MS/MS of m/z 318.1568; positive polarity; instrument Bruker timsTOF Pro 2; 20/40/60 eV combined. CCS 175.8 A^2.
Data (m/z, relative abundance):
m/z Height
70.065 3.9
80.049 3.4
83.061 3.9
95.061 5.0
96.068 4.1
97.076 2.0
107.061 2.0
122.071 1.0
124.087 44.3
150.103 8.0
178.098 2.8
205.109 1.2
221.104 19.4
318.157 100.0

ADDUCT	[M+H]+
NEUTRAL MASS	317.1488
PRECURSOR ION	C15H20N5O3+
FRAGMENTS	221.104 C10H13N4O2+, 150.103 C8H12N3+, 124.087 C6H10N3+, 96.068 C5H8N2+, 95.061 C5H7N2+
DIAGNOSTIC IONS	70.065 = pyrrolinium (proline/pyrrolidine immonium)
FORMULA	C15H19N5O3
RDBE	9
GROUPS	lactam; imide; urea; pyrrolidine; pyrazole
SMILES	Cc1cc(N2CCC(N3C(=O)C4CCCN4C3=O)C2=O)n(C)n1
NAME	(7aS)-2-[1-(1,3-dimethyl-1H-pyrazol-5-yl)-2-oxopyrrolidin-3-yl]-hexahydro-1H-pyrrolo[1,2-c]imidazole-1,3-dione
